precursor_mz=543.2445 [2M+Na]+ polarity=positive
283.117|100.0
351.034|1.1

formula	C13H16N4O2
fragments	283.117 C13H16N4NaO2+
instrument	Bruker timsTOF Pro 2
collision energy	40 eV
ccs	233.2
